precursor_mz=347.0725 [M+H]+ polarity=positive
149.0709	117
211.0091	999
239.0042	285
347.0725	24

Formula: C16H15ClN4OS
Smiles: CN(CC(=O)NCc1ccncc1)c1nc2c(Cl)cccc2s1
Instrument: Orbitrap ID-X
Collision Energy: NCE 30
